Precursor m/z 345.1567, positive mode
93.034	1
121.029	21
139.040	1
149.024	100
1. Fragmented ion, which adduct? [M+H]+
2. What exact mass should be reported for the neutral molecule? 344.1485
3. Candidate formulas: C14H29FO4S2 (+0.9 ppm), C17H20N4O4 (+2.8 ppm), C19H27Cl2F (+5.9 ppm); 62 CHNOPSFCl formulas within 10 ppm
4. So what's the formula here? C17H20N4O4
5. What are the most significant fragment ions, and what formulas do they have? 149.024 C8H5O3+; 121.029 C7H5O2+
6. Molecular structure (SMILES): CCn1c(C2CCN(C(=O)c3ccc(C(=O)O)cc3)CC2)n[nH]c1=O
7. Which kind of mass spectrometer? Bruker timsTOF Pro 2
8. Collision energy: 40 eV
9. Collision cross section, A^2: 189.2
